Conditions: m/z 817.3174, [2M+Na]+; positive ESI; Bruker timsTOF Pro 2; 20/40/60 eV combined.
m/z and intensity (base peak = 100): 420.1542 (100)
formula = C21H23N3O5
